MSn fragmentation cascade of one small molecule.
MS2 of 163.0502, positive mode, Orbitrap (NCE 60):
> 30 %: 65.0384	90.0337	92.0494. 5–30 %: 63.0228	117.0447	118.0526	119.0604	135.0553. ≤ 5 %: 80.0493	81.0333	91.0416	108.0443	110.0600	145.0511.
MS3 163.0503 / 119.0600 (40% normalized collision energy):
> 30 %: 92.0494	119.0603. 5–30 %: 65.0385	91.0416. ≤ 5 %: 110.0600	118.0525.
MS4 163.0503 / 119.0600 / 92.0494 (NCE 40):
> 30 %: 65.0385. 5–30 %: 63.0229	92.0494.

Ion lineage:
C8H7N2O2+, minus CO2 gives C7H7N2+, minus CHN gives C6H6N+
1. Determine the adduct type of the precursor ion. [M+H]+
2. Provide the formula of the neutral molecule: C8H6N2O2
3. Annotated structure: O=C(O)c1cccc2[nH]ncc12
4. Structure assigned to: 1H-Indazole-4-carboxylic Acid
